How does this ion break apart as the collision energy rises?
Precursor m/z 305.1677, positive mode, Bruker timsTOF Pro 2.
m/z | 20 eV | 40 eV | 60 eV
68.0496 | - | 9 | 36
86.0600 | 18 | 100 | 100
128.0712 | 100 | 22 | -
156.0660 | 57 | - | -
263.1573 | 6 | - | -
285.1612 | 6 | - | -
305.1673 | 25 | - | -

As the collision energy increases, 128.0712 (C6H10NO2+) gives way to 86.0600 (C4H8NO+) as the dominant ion.
- Which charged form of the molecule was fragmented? [M+H]+
- Which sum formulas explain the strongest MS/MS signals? 156.0660 C7H10NO3+, 128.0712 C6H10NO2+, 86.0600 C4H8NO+, 68.0496 C4H6N+
- Elemental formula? C14H22F2N2O3
- Annotated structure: CC(=O)N1CC(O)CC1C(=O)NCC1CCC(F)(F)CC1
